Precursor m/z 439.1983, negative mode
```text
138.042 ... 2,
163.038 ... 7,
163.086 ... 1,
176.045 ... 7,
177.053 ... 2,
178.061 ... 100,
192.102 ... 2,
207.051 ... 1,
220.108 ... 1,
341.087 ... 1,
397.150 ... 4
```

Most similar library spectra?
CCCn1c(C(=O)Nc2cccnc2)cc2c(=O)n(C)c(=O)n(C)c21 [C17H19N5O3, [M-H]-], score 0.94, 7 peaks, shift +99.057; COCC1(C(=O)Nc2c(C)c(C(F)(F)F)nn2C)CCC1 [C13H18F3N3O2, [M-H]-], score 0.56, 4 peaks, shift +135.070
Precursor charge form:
[M-H]-
Assigned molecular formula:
C23H28N4O5
Any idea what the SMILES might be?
CCCCOC(=O)c1ccc(NC(=O)c2cc3c(=O)n(C)c(=O)n(C)c3n2CCC)cc1
What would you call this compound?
butyl 4-(1,3-dimethyl-2,4-dioxo-7-propyl-2,3,4,7-tetrahydro-1H-pyrrolo(2,3-d)pyrimidine-6-carboxamido)benzoate
Instrument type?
Orbitrap ID-X
Energy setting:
NCE 45
